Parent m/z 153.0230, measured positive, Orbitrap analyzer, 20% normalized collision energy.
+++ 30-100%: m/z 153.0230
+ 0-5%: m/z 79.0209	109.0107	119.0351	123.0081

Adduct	[M+H]+
Neutral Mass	152.0157
Formula	C5H4N4S
Smiles	Sc1ncnc2nc[nH]c12
Name	mercaptopurine
